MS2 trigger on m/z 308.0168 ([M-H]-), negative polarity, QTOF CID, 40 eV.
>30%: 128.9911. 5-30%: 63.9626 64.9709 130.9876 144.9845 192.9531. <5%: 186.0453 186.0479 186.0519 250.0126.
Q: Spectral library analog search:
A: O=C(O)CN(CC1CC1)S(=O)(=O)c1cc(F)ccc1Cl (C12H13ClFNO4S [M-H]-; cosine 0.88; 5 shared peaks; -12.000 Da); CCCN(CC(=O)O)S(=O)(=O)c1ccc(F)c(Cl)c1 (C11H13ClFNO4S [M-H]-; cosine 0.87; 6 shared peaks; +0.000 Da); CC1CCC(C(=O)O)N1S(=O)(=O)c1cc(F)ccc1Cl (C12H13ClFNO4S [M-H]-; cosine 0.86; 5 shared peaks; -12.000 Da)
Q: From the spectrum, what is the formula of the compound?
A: C11H13ClFNO4S
Q: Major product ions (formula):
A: 192.9531 C6H3ClFO2S-; 128.9911 C6H3ClF-; 64.9709 HO2S-
Q: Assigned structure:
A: CCCN(CC(=O)O)S(=O)(=O)c1cc(F)ccc1Cl
